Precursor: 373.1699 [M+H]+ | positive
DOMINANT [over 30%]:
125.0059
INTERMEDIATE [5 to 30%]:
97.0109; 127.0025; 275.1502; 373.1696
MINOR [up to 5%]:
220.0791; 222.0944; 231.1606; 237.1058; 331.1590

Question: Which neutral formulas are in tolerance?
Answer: C19H24N4O2S (+1.7 ppm), C16H25F5N2S (-8.7 ppm), C15H28Cl2F2N4 (-8.8 ppm); 84 CHNOPSFCl formulas within 10 ppm
Question: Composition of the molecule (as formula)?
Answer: C19H24N4O2S
Question: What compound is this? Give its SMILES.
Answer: CC(=O)N(Cc1cncnc1)C1CCCN(C(=O)c2sccc2C)CC1
Question: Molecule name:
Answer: N-[1-(3-methylthiophene-2-carbonyl)azepan-4-yl]-N-[(pyrimidin-5-yl)methyl]acetamide
Question: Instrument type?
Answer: Bruker timsTOF Pro 2
Question: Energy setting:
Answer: 20/40/60 eV combined
Question: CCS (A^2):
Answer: 186.5
